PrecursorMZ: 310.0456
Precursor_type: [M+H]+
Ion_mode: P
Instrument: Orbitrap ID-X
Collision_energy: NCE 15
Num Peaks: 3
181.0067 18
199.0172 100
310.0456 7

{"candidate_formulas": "C13H9F2N3O2S (-0.1 ppm), C9H8N7O4P (+2.5 ppm), C10H7F4N3O4 (+3.4 ppm), C7H12Cl2F3N5O (+4.0 ppm); 35 CHNOPSFCl formulas within 5 ppm", "formula": "C13H9F2N3O2S", "fragments": "199.0172 C10H2FN3O+, 181.0067 C7H5N2O2S+", "smiles": "O=c1c(C(=O)Nc2c(F)cccc2F)cnc2n1CCS2"}
